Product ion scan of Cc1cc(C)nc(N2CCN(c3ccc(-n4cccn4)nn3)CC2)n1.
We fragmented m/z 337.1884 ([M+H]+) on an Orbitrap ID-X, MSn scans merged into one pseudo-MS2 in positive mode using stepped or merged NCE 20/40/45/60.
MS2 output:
mz,intensity
42.034,5
66.034,4
67.029,13
69.045,2
79.029,3
80.049,3
82.065,2
92.037,7
93.045,3
107.060,3
120.056,10
123.092,3
125.071,5
150.103,58
161.082,4
176.118,10
188.093,100
214.109,10
337.188,63
